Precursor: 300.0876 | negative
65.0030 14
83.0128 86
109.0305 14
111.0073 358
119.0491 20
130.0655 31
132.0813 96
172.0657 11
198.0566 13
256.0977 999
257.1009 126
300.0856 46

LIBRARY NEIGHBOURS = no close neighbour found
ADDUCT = [M-H]-
FORMULA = C16H15NO5
PRECURSOR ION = C16H14NO5-
FRAGMENTS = 256.0977 C15H14NO3-; 132.0813 C9H10N-; 130.0655 C9H8N-; 111.0073 C5H3O3-; 83.0128 C4H3O2-
SMILES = O=C(O)c1coc(C(=O)N2CCOCC2c2ccccc2)c1
INSTRUMENT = Bruker timsTOF Pro 2
COLLISION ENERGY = 20/40/60 eV combined
CCS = 195.0
